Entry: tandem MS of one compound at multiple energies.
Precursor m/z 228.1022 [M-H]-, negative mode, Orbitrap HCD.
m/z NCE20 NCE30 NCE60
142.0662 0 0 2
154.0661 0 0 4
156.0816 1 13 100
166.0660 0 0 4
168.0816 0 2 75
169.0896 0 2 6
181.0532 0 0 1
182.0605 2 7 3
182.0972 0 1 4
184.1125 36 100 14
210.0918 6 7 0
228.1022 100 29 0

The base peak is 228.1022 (C14H14NO2-) when the collision energy is low and 156.0816 (C11H10N-) when it is high.
Which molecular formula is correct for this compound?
C14H15NO2
Proposed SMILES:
c12ccccc1[nH]c1c2CCCC1CC(=O)O
Which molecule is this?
2-(2,3,4,9-tetrahydro-1H-carbazol-1-yl)acetic acid
